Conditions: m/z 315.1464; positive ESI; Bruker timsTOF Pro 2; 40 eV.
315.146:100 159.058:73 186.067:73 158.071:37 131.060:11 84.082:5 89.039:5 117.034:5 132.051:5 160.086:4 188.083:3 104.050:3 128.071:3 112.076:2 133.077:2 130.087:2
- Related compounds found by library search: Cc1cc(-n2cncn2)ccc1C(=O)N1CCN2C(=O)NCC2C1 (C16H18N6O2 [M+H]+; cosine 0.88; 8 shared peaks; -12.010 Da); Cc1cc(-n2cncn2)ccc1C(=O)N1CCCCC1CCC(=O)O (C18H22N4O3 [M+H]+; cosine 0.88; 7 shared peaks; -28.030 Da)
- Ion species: [M+H]+
- Which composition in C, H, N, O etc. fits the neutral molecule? C16H18N4O3
- MS2 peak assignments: 186.067 C10H8N3O+, 158.071 C9H8N3+, 84.082 C5H10N+
- Any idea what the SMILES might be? Cc1cc(-n2cncn2)ccc1C(=O)N1CCCC(C(=O)O)C1
- Chemical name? 1-[2-methyl-4-(1H-1,2,4-triazol-1-yl)benzoyl]piperidine-3-carboxylic acid
